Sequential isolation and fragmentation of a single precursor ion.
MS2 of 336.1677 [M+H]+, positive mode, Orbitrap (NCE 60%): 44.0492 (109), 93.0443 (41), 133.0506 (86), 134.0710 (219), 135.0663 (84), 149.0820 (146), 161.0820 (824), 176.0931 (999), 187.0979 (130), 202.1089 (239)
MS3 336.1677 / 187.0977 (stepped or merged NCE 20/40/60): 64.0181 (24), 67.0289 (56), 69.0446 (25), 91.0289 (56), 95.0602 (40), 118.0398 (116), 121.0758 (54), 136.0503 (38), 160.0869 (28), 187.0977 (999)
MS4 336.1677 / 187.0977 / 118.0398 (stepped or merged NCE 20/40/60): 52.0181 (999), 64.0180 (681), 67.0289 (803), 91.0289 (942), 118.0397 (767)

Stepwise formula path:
C16H18N9+, minus C6H7N5 gives C10H11N4+, minus C4H7N gives C6H4N3+
{"formula": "C16H17N9", "smiles": "Cn1cnc2c(N3CCN(c4ccn5nccc5n4)CC3)ncnc21"}
